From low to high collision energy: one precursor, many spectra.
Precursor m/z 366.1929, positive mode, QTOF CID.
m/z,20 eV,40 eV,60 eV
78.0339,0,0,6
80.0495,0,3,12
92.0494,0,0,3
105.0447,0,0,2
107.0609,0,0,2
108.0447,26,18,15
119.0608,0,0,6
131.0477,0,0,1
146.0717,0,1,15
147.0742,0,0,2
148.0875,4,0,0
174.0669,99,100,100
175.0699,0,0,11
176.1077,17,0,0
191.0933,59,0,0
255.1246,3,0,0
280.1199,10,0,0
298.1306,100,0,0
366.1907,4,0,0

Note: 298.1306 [C15H16N5O2+] is the top peak at low CE, replaced by 174.0669 [C9H8N3O+] once the energy is high.
Question: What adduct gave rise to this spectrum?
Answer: [M+H]+
Question: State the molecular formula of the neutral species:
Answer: C20H23N5O2
Question: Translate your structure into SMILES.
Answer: Cc1cc(C)n2ncc(C(=O)NCc3cccnc3OC3CCCC3)c2n1
